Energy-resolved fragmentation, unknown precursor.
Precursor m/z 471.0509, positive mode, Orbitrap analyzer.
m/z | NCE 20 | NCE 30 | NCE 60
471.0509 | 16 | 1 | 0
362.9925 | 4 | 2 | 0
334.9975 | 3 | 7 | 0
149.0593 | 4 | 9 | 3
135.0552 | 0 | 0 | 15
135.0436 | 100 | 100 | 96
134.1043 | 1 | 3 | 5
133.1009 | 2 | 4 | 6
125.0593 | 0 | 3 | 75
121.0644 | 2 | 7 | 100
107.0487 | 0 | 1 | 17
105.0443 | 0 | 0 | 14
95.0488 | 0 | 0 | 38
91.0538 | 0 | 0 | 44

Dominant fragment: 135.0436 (C8H7O2+) at low energy, 121.0644 (C8H9O+) at high energy.
Adduct	[M+H]+
Formula	C22H18N2O4S3
Smiles	COc1cccc(C(=O)CSc2nsc(SCC(=O)c3cccc(OC)c3)c2C#N)c1
